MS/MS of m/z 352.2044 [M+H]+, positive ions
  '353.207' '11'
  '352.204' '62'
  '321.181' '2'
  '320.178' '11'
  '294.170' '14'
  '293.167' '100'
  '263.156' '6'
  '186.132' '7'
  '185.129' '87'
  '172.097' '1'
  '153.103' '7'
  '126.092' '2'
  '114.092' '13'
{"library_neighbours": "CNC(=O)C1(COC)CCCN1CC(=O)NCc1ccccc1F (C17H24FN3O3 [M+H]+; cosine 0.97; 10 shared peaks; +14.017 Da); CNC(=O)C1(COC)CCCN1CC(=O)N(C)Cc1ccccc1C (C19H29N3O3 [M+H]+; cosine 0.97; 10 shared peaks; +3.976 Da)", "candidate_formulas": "C16H31FNO4P (-1.0 ppm), C18H26FN3O3 (+3.7 ppm), C12H27FN7O2P (+6.7 ppm), C13H29N5O4S (+8.8 ppm); 34 CHNOPSFCl formulas within 10 ppm", "formula": "C18H26FN3O3", "neutral_losses": "CH4O (methanol) to 320.178", "smiles": "CNC(=O)C1(COC)CCCN1CC(=O)N(C)Cc1ccccc1F", "instrument": "Bruker timsTOF Pro 2", "collision_energy": "20 eV", "ccs": "182.0"}
